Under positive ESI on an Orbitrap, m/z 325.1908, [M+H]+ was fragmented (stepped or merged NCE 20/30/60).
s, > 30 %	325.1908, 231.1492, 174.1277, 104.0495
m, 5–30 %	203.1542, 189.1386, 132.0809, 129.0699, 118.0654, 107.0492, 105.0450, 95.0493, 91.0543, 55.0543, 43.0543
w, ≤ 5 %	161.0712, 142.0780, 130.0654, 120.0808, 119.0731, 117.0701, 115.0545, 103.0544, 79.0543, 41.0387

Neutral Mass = 324.1838
Precursor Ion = C20H25N2O2+
Formula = C20H24N2O2
Rdbe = 10
Name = 2-PHENOXY-N'-[(1Z)-1-PHENYLHEXYLIDENE]ACETOHYDRAZIDE
Smiles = CCCCCC(=NNC(=O)COc1ccccc1)c1ccccc1
